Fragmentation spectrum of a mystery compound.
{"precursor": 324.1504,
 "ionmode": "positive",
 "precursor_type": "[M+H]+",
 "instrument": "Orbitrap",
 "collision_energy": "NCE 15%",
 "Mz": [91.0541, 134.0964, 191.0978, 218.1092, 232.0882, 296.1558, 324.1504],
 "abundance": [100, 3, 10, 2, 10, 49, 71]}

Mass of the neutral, [M+H]+ basis: 324.1504 - 1.0073 = 323.1431 Da
Elemental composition C19H18FN3O (-0.8 ppm, RDBE 12), picked from 19 formulas within 5 ppm.
Explained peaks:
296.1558 C18H19FN3+, loss of carbon monoxide (CO)
232.0882 C12H11FN3O+, loss of toluene (C7H8)
191.0978 C11H12FN2+, loss of C8H7NO
134.0964 C9H12N+, loss of C10H7FN2O
91.0541 C7H7+, loss of C12H12FN3O; benzyl/tropylium
Fragment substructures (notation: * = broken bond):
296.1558 *CN(CCN(*)Cc1ccccc1)Cc1ccc(C#N)cc1F
232.0882 *N1CCN(Cc2ccc(C#N)cc2F)CC1=O
191.0978 *CCN(C*)Cc1ccc(C#N)cc1F
134.0964 *CCN(*)Cc1ccccc1
Correct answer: N#Cc1ccc(CN2CCN(Cc3ccccc3)C(=O)C2)c(F)c1 with formula C19H18FN3O
